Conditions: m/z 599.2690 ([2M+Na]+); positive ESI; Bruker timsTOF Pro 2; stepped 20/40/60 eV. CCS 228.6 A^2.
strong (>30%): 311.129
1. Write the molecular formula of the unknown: C15H17FN4O
